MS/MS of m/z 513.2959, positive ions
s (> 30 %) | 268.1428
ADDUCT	[2M+Na]+
FORMULA	C14H19N3O
INSTRUMENT	Bruker timsTOF Pro 2
COLLISION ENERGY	20/40/60 eV combined
CCS	231.5
